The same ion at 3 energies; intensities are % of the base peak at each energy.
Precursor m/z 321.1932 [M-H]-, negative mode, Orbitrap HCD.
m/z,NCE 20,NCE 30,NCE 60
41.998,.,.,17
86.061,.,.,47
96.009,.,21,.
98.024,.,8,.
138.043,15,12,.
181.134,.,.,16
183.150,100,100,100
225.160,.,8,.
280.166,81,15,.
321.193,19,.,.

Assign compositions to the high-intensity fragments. 280.166 C14H22N3O3-; 183.150 C10H19N2O-; 138.043 C6H6N2O2-; 86.061 C4H8NO-; 41.998 CNO-. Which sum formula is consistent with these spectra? C16H26N4O3. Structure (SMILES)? Cc1noc(C)c1NC(=O)N1CCCC(CNC(=O)C(C)C)C1.
